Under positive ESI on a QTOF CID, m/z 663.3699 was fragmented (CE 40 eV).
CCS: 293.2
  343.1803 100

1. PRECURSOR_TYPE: [2M+Na]+
2. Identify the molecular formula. C18H25FN2O2
